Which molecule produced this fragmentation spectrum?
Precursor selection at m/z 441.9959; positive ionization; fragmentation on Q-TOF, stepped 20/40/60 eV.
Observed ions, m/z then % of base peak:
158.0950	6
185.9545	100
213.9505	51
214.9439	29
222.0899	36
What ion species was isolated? [M+H]+
Seeing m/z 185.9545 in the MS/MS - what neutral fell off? C11H10ClFN2O2
Predicted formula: C17H14BrClFN3O3
Rings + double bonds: 11
Which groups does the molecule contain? amide; lactam; benzene ring; pyridine; aryl fluoride; aryl chloride; aryl bromide
Annotated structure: O=C(Cn1cc(Br)ccc1=O)NC1CC(=O)N(c2ccc(Cl)c(F)c2)C1
